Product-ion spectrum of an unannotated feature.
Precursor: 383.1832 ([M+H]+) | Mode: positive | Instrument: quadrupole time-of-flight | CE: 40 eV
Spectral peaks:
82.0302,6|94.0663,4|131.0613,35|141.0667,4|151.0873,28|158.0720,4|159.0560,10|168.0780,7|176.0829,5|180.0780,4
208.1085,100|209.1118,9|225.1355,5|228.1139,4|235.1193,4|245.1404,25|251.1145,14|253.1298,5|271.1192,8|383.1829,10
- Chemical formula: C19H22N6O3
- Groups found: amide, aniline nitrogen, benzene ring, pyrrolidine, pyrazole, pyrimidine
- Write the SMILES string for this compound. Cn1c(N2CCC(NC(=O)Cn3cc4ccccc4n3)C2)cc(=O)n(C)c1=O
